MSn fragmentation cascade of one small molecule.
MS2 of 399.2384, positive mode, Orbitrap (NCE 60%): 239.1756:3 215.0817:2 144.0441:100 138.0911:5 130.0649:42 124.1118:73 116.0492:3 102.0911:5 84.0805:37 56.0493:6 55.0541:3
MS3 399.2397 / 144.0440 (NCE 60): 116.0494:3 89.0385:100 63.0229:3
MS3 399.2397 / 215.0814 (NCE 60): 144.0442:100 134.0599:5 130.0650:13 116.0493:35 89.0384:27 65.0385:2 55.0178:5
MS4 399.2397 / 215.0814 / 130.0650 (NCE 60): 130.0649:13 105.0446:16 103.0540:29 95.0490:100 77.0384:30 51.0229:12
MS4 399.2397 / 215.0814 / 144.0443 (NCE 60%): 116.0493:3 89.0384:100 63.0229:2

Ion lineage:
C22H31N4O3+, minus C13H25N3O2 gives C9H6NO+
C22H31N4O3+, minus C10H20N2O gives C12H11N2O2+, minus C3H5NO gives C9H6NO+
1. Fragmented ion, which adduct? [M+H]+
2. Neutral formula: C22H30N4O3
3. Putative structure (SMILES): C(=O)(CCNC(=O)c1cc2ccccc2[nH]1)N1CCC(N2CCC(C)(O)C2)CC1
